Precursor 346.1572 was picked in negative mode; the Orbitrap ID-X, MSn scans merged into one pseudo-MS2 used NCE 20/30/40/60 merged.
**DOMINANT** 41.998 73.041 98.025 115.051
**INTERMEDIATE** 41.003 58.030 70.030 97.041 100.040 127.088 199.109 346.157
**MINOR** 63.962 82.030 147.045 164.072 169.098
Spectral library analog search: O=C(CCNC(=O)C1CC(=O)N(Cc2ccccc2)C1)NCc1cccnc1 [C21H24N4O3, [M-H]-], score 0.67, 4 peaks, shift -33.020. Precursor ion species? [M-H]-. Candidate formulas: C18H22FN3O3 (-0.1 ppm), C16H24F3N3S (+0.5 ppm), C14H21N9S (+1.2 ppm), C13H25F4N3OS (-2.8 ppm); 25 CHNOPSFCl formulas within 5 ppm. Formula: C18H22FN3O3. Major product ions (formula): 115.051 C4H7N2O2-, 98.025 C4H4NO2-, 41.998 CNO-. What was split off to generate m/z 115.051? C14H14FNO. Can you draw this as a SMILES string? CC(=O)NC(Cc1c[nH]c2cc(F)ccc12)C(=O)N1CCC(CO)C1.
